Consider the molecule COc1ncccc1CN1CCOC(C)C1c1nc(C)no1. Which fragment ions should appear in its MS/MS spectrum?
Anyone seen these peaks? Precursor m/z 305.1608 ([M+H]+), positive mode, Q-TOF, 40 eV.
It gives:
dominant (30-100%): 92.050 [C6H6N+], 122.061 [C7H8NO+]
intermediate (5-30%): 94.066 [C6H8N+]
minor (0-5%): 110.061 [C6H8NO+], 221.130 [C12H17N2O2+]
